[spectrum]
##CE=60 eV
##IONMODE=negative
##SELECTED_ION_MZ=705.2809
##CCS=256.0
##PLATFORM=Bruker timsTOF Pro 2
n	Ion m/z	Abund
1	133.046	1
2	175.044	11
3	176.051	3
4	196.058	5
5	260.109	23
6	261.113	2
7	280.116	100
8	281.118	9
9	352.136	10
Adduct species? [2M-H]-. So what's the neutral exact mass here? 353.1439. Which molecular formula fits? C18H21F2NO4. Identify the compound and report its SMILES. O=C(O)CCN(CC1CCCO1)C(=O)C1CC1c1c(F)cccc1F.
